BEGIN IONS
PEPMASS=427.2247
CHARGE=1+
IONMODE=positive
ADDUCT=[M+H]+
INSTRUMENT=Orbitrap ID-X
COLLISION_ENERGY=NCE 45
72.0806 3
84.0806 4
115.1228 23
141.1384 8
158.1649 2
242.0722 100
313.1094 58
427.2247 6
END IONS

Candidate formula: C22H27FN6O2. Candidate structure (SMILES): CCN1CCN(CCNC(=O)Cn2c(=O)n(-c3ccc(F)cc3)c3ncccc32)CC1. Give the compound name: N-[2-(4-ETHYLPIPERAZIN-1-YL)ETHYL]-2-[3-(4-FLUOROPHENYL)-2-OXO-1H,2H,3H-IMIDAZO[4,5-B]PYRIDIN-1-YL]ACETAMIDE.
